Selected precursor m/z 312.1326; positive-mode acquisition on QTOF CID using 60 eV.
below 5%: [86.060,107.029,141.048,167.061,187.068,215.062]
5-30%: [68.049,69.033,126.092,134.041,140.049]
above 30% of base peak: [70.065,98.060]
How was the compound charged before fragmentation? [M+H]+. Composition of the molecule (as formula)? C15H16F3N3O. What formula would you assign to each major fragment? 140.049 C10H6N+; 126.092 C7H12NO+; 98.060 C5H8NO+; 70.065 C4H8N+; 69.033 C4H5O+. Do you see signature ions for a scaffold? 70.065 = pyrrolinium (proline/pyrrolidine immonium). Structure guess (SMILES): N#Cc1ccc(C(F)(F)F)c(NCCCN2CCCC2=O)c1.
